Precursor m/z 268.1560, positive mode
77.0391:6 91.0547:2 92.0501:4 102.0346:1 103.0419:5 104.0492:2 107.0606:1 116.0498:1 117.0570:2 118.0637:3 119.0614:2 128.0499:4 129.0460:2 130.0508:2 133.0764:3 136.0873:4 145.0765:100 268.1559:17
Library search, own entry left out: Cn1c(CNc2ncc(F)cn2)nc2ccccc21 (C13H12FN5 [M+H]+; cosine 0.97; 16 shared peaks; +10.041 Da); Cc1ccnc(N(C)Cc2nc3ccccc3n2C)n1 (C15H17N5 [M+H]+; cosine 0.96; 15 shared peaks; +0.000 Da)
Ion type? [M+H]+
Candidate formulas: C15H17N5 (+1.2 ppm), C14H22ClN3 (-5.6 ppm), C14H21NO4 (+6.2 ppm), C11H25NO4S (-6.4 ppm); 13 CHNOPSFCl formulas within 10 ppm
Assigned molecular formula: C15H17N5
If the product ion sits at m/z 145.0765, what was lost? C6H9N3
Exam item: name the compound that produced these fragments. 4,6-dimethyl-N-[(1-methyl-1H-1,3-benzodiazol-2-yl)methyl]pyrimidin-2-amine
Inferred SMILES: n1c(C)cc(C)nc1NCc1nc2ccccc2n1C
MS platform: Bruker timsTOF Pro 2
Collision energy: stepped 20/40/60 eV
Collision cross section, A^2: 162.6
